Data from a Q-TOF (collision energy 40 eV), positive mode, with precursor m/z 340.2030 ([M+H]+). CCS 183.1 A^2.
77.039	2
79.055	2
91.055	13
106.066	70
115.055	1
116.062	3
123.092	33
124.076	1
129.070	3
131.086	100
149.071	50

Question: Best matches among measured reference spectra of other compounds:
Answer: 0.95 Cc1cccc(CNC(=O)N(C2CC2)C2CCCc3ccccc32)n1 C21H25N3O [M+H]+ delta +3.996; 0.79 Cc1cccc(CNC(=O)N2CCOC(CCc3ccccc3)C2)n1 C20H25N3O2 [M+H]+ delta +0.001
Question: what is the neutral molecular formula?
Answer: C20H25N3O2
Question: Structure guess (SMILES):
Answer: Cc1cccnc1CNC(=O)N(CCO)C1CCCc2ccccc21
